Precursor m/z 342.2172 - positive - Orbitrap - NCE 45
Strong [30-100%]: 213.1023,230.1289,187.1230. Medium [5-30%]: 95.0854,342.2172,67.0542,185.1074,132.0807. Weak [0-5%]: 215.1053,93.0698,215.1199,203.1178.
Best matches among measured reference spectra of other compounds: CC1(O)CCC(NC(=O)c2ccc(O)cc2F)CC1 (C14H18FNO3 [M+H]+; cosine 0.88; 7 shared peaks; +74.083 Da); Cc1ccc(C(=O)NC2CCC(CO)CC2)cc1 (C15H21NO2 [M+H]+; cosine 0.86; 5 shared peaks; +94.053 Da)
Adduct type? [M+H]+
exact_mass_neutral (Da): 341.2103
Which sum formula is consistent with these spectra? C20H27N3O2
Annotated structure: CCc1nc2ccc(C(=O)NC3CCC(CO)CC3)cc2nc1CC
Library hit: 2,3-diethyl-N-[(1s,4s)-4-(hydroxymethyl)cyclohexyl]quinoxaline-6-carboxamide
